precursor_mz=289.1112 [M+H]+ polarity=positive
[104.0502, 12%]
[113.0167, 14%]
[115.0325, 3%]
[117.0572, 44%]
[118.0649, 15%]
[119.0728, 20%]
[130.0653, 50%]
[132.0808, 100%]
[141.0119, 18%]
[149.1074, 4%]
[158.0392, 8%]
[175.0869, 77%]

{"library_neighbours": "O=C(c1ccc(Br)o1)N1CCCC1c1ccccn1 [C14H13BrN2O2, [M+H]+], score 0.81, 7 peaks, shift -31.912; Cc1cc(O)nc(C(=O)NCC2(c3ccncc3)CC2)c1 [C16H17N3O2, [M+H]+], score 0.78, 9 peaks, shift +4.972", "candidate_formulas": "C14H16N4OS (-1.9 ppm), C9H16F4N4S (+2.6 ppm), C13H20O5S (+2.7 ppm), C14H13FN4O2 (+5.8 ppm), C13H21ClN2OS (-8.3 ppm); 36 CHNOPSFCl formulas within 10 ppm", "formula": "C14H16N4OS", "fragments": "175.0869 C10H11N2O+; 141.0119 C5H5N2OS+; 132.0808 C9H10N+; 130.0653 C9H8N+; 119.0728 C8H9N+; 118.0649 C8H8N+; 117.0572 C8H7N+; 113.0167 C4H5N2S+", "smiles": "Cc1nnc(CC(=O)NCC2(c3ccncc3)CC2)s1", "instrument": "Bruker timsTOF Pro 2", "collision_energy": "40 eV", "ccs": "163.1"}
